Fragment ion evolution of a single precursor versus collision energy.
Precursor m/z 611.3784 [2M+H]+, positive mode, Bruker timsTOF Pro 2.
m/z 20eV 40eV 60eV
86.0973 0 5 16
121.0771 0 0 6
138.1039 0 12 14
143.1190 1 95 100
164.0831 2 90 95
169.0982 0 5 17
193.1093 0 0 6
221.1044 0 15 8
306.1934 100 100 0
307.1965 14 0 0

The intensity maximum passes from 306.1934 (C15H24N5O2+) at low energy to 143.1190 (C7H15N2O+) at high energy.
What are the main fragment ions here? 306.1934 C15H24N5O2+, 221.1044 C10H13N4O2+, 169.0982 C8H13N2O2+, 164.0831 C8H10N3O+, 143.1190 C7H15N2O+, 138.1039 C7H12N3+, 86.0973 C5H12N+
Which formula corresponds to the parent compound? C15H23N5O2
What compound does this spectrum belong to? 1-[2-oxo-2-(piperidin-1-yl)ethyl]-3-(4,5,6,7-tetrahydro-1H-1,3-benzodiazol-5-yl)urea
In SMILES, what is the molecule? O=C(NCC(=O)N1CCCCC1)NC1CCc2[nH]cnc2C1
